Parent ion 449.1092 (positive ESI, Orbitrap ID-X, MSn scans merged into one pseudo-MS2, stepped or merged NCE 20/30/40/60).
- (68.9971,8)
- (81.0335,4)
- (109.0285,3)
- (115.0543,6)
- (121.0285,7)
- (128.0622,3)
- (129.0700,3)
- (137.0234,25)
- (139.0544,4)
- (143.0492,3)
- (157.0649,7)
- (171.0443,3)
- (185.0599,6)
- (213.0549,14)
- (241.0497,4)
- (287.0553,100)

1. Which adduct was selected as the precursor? [M]+
2. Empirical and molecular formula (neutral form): C21H21O11+
3. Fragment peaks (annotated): 287.0553 C15H11O6+, 241.0497 C14H9O4+, 81.0335 C5H5O+, 68.9971 C3HO2+
4. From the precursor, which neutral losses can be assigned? C6H10O5 (an anhydrohexose) to 287.0553
5. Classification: Phenylpropanoids and polyketides > Flavonoids > Flavonoid glycosides
6. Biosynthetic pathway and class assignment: Shikimates and Phenylpropanoids / Flavonoids / Anthocyanidins
7. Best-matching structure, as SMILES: OCC1OC(Oc2cc3c(O)cc(O)cc3[o+]c2-c2ccc(O)c(O)c2)C(O)C(O)C1O
